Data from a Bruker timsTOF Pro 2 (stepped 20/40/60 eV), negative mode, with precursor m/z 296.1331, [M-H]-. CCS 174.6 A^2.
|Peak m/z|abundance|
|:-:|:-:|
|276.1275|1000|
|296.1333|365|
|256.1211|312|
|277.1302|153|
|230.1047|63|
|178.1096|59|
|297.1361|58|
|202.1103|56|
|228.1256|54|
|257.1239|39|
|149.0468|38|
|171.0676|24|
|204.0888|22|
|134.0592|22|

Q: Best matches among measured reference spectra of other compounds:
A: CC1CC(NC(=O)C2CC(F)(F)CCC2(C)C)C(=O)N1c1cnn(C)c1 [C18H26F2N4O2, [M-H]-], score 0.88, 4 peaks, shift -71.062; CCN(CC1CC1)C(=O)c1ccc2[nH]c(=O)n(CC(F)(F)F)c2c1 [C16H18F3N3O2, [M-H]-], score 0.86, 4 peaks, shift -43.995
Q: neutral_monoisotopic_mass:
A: 297.1401
Q: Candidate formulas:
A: C13H17F2N5O (+0.9 ppm), C11H22F2N3O2P (-4.7 ppm), C9H24N5O2PS (+5.2 ppm), C13H22F3NOS (+9.9 ppm); 21 CHNOPSFCl formulas within 10 ppm
Q: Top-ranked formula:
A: C13H17F2N5O
Q: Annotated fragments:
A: 276.1275 C13H15FN5O-; 256.1211 C13H14N5O-; 230.1047 C11H12N5O-; 228.1256 C12H14N5-; 202.1103 C10H12N5-; 178.1096 C8H12N5-; 149.0468 C6H5N4O-
Q: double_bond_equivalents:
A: 7
Q: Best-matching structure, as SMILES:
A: O=C(Nc1cnc(N2CCNCC2)nc1)C1CC(F)(F)C1
